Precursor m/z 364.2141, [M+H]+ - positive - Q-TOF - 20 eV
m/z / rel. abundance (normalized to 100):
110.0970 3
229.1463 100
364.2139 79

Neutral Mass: 363.2059
Precursor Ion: C21H26N5O+
Fragments: 229.1463 C13H17N4+
Formula: C21H25N5O
Rdbe: 12
Groups: amide; tertiary amine; benzene ring; pyridine; piperidine
Smiles: Cc1ccccc1NC(=O)C(C)N1CCC(c2nnc3ccccn23)CC1
